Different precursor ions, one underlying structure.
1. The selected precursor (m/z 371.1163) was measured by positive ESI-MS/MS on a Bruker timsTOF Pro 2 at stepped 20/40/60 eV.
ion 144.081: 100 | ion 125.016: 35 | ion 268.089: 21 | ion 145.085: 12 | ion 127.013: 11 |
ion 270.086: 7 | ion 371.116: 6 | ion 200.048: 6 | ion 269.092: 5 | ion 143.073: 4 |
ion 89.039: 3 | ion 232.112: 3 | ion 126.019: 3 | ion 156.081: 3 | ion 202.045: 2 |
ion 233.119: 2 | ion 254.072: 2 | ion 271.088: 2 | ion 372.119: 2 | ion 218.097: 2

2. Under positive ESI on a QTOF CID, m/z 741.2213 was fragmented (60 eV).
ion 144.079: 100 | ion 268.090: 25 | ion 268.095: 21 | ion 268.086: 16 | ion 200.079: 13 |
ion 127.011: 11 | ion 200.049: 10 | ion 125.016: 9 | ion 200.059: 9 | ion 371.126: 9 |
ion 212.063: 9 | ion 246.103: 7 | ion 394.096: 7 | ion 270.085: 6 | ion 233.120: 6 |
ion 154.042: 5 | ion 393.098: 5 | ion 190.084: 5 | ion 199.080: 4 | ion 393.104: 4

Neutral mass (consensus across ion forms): 370.1090 from 371.1163 as [M+H]+, 370.1070 from 741.2213 as [2M+H]+
{"formula": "C20H19ClN2O3", "fragments": "from the [2M+H]+ precursor, 154.042 C8H9ClN+; 144.079 C10H10N+; 125.016 C7H6Cl+", "smiles": "Cc1cccc2[nH]cc(CC(=O)N(CC(=O)O)Cc3ccc(Cl)cc3)c12"}
